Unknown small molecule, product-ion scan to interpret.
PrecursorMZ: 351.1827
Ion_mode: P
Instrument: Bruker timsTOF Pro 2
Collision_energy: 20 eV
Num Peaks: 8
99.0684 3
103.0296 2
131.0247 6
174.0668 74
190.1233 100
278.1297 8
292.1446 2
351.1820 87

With [M+H]+ as the ion type, we get M = 351.1827 - 1.0073 = 350.1754.
Of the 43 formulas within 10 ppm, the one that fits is C20H22N4O2 (+3.3 ppm, RDBE 12).
Taking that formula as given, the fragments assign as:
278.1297 C17H16N3O+, loss of C3H7NO
190.1233 C12H16NO+, loss of C8H7N3O
174.0668 C9H8N3O+, loss of C11H15NO
131.0247 C7H3N2O+, loss of C13H20N2O
Substructure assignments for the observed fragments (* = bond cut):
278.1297 *C(CN(C)C(=O)c1ccc(C#N)cn1)C(*)c1ccccc1
190.1233 *CC1OCCN(C)C1c1ccccc1
174.0668 *CN(C)C(=O)c1ccc(C#N)cn1
131.0247 *C(=O)c1ccc(C#N)cn1
All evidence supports C20H22N4O2 with the connectivity CN(CC1OCCN(C)C1c1ccccc1)C(=O)c1ccc(C#N)cn1.
